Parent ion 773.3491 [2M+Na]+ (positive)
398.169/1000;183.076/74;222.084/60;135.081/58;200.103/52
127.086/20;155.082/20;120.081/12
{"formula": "C19H25N3O5", "smiles": "CCN1CCN(CC(=O)NC(CC(=O)OC)c2ccc(C)cc2)C(=O)C1=O", "instrument": "Bruker timsTOF Pro 2", "collision_energy": "60 eV", "ccs": "270.5"}
